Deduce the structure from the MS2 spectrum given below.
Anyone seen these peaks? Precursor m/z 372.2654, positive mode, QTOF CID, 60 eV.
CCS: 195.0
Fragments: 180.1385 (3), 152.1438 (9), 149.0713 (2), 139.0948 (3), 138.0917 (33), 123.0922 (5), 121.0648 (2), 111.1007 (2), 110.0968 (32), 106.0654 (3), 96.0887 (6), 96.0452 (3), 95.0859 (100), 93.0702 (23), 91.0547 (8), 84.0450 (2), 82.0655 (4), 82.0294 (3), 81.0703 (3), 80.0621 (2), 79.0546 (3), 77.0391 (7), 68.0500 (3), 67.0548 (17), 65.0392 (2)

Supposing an [M+H]+ ion, M works out to 372.2654 - 1.0073 = 371.2581 Da.
Tolerance 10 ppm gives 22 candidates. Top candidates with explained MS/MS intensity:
C19H34FN3O3 -0.8 ppm, 92%
C22H33N3O2 +2.3 ppm, 93%
C15H30FN9O +6.4 ppm, 93%
Equal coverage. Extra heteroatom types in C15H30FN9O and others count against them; C22H33N3O2 stands (+2.3 ppm, RDBE 8).
Fragment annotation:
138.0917 C8H12NO+, loss of C14H22N2O
110.0968 C7H12N+, loss of C15H22N2O2
95.0859 C7H11+, loss of C15H23N3O2
93.0702 C7H9+, loss of C15H25N3O2
67.0548 C5H7+, loss of C17H27N3O2
Interpreted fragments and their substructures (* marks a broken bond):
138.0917 *C(=O)C1CC2CCC(C1)N2*
93.0702 *c1ccc(C)c(*)c1
Spectrum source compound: c1(C)ccc(NC(=O)C(C)C)cc1NC(=O)C1CC2CCC(C1)N2C(C)C, C22H33N3O2.
